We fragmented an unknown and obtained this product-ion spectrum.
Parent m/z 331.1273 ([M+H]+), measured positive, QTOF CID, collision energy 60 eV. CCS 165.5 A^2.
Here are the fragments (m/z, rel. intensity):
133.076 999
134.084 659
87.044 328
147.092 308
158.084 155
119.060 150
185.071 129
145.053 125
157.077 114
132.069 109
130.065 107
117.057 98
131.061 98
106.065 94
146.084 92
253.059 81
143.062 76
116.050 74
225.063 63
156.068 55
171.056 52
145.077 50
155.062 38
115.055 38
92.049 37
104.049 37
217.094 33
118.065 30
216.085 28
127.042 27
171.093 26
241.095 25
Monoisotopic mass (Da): 330.1191. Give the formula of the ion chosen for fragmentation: C15H18F3N2O3+. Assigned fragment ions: 158.084 C10H10N2+, 147.092 C9H11N2+, 134.084 C8H10N2+, 133.076 C8H9N2+, 87.044 C4H7O2+. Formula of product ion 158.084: C10H10N2+. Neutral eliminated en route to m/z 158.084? C5H8F3O3. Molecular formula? C15H17F3N2O3. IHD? 7. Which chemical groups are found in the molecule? amide, aniline nitrogen, benzene ring, trifluoromethyl. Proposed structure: O=C(C1COCCO1)N1CCN(CC(F)(F)F)c2ccccc21.
